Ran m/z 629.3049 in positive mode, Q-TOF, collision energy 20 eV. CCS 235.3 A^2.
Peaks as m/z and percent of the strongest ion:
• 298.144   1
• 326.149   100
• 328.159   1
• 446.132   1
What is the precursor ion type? [2M+Na]+
Provide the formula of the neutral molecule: C16H21N3O3
